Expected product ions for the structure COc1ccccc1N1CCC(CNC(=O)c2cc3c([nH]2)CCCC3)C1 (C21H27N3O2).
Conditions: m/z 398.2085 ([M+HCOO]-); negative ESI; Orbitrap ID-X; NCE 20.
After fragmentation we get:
>30%	44.9977 / 352.2029 [C21H26N3O2-]
5-30%	330.0795 / 352.1079
<5%	334.0990
